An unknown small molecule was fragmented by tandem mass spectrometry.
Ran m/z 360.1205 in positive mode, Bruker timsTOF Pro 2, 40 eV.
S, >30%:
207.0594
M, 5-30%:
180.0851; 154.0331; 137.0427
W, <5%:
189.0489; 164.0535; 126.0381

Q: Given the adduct [M+H]+, what is the neutral mass? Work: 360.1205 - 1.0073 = 359.1132 Da.
89 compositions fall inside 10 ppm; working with C18H21N3OS2 (+1.7 ppm; RDBE 10).
Working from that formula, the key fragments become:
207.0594 C10H11N2OS+, loss of C8H11NS
189.0489 C10H9N2S+, loss of C8H13NOS
180.0851 C10H14NS+, loss of C8H8N2OS
137.0427 C8H9S+, loss of C10H13N3OS
126.0381 C6H8NS+, loss of C12H14N2OS
Fragmentation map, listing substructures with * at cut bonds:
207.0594 *C(C)c1nc2sc(C)c(C)c2c(=O)[nH]1
180.0851 *C(C)N1CCCC1c1ccsc1
137.0427 *CCCC(*)c1ccsc1
Correct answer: CC(c1nc2sc(C)c(C)c2c(=O)[nH]1)N1CCCC1c1ccsc1 with formula C18H21N3OS2
